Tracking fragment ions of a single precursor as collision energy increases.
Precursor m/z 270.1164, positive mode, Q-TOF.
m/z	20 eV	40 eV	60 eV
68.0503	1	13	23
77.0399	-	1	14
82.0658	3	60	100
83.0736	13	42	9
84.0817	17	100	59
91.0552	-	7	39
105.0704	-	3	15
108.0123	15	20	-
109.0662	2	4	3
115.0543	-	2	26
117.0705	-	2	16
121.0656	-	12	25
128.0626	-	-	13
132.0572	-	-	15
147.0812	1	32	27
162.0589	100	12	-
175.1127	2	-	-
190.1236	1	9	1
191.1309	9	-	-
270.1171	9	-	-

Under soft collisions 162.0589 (C6H12NO2S+) leads; under hard collisions 82.0658 (C5H8N+) leads.
Question: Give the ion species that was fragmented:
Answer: [M+H]+
Question: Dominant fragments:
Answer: 162.0589 C6H12NO2S+, 147.0812 C10H11O+, 132.0572 C9H8O+, 128.0626 C10H8+, 121.0656 C8H9O+, 117.0705 C9H9+, 115.0543 C9H7+, 108.0123 C2H6NO2S+
Question: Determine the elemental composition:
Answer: C13H19NO3S
Question: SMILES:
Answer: COc1ccc(C2CCN(S(C)(=O)=O)CC2)cc1
